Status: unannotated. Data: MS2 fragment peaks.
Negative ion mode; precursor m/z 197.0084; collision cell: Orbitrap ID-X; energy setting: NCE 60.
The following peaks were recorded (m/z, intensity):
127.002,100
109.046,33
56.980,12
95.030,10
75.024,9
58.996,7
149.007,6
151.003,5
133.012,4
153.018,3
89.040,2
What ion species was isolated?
[M-H]-
Which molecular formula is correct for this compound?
C9H7FO2S
Report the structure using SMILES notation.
O=C(O)C1Cc2c(F)cccc2S1
What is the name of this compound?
4-fluoro-2,3-dihydro-1-benzothiophene-2-carboxylic acid
